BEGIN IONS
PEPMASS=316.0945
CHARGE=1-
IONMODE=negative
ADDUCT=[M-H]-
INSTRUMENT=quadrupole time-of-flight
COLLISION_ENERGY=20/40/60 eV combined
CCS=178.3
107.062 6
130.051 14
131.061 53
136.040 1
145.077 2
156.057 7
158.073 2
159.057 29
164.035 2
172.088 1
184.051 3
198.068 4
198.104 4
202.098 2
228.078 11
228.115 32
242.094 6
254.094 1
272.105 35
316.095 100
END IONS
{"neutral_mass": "317.1012", "precursor_ion": "C15H14N3O5-", "fragments": "272.105 C14H14N3O3-, 228.115 C13H14N3O-, 131.061 C8H7N2-", "neutral_losses": "CO2 (carbon dioxide) to 272.105", "formula": "C15H15N3O5", "rdbe": "10", "groups": "carboxylic acid, amide, pyridine, morpholine, pyrimidine", "smiles": "Cc1ccn2c(=O)c(C(=O)N3CCOC(C(=O)O)C3)cnc2c1"}
